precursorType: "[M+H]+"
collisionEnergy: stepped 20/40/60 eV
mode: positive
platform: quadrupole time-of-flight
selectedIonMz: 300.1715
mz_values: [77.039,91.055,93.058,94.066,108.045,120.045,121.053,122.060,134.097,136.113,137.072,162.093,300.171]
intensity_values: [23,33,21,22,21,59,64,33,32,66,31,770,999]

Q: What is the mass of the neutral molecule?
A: 299.1634
Q: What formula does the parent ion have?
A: C17H22N3O2+
Q: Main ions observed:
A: 162.093 C10H12NO+; 136.113 C9H14N+; 122.060 C7H8NO+; 121.053 C7H7NO+; 120.045 C7H6NO+
Q: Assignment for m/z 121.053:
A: C7H7NO+
Q: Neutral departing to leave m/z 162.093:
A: C7H10N2O
Q: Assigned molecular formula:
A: C17H21N3O2
Q: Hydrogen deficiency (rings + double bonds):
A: 9
Q: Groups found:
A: amide, methoxy, pyridine
Q: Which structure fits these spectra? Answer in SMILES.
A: COc1cnccc1CNC(=O)c1cc(C)n(C2CC2)c1C
